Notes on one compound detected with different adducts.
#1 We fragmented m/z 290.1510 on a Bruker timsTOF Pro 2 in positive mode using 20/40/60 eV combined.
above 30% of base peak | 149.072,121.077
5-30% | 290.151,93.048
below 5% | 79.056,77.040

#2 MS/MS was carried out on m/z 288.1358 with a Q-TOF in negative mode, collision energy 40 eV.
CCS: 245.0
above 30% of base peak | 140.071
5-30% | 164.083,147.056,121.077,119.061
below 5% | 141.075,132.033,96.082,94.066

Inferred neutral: 289.1437 from 290.1510 as [M+H]+, 289.1431 from 288.1358 as [M-H]-
Question: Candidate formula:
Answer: C15H19N3O3
Question: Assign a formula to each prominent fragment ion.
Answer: from the [M+H]+ precursor, 149.072 C8H9N2O+, 121.077 C7H9N2+, 79.056 C6H7+
Question: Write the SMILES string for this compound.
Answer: Cc1nccc(CCC(=O)NC2CC(C(=O)O)C3CC23)n1
